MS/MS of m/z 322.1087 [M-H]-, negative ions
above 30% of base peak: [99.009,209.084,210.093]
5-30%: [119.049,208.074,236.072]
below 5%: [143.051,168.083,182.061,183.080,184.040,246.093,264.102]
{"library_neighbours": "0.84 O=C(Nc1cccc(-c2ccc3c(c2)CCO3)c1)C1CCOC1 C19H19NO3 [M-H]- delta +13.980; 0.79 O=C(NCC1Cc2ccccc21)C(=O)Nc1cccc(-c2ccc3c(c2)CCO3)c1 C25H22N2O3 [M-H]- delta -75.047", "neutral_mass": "323.1158", "formula": "C19H17NO4", "groups": "carboxylic acid, lactam, benzene ring", "smiles": "O=C(O)C1CC(=O)N(c2cccc(-c3ccc4c(c3)CCO4)c2)C1", "instrument": "Bruker timsTOF Pro 2", "collision_energy": "60 eV", "ccs": "191.9"}
